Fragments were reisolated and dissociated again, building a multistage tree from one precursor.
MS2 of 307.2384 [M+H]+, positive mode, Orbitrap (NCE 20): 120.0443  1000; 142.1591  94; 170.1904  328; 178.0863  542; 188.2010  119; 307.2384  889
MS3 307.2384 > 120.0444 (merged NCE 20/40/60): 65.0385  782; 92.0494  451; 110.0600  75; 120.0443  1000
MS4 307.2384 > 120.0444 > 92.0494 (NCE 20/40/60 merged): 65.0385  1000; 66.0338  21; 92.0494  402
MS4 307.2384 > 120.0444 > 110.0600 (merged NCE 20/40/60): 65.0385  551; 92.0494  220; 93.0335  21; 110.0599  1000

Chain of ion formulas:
C18H31N2O2+ -(C11H25NO)-> C7H6NO+ -(CO)-> C6H6N+
formula: C18H30N2O2
smiles: c1cc(C(=O)OCCCN(CCCC)CCCC)ccc1N
name: butacaine
